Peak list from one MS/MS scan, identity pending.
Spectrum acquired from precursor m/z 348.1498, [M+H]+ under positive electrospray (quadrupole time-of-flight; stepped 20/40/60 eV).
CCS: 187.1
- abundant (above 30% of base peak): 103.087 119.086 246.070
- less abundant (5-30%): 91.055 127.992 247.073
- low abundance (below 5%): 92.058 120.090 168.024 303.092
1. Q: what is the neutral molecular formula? C16H21N5O2S
2. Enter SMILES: CCNC(=O)CNC(=O)Nc1nnc(C(C)(C)c2ccccc2)s1
